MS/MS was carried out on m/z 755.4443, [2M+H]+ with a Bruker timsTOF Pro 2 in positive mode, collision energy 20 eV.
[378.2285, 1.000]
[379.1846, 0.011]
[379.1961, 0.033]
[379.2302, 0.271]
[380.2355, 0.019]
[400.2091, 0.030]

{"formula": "C21H31NO5"}
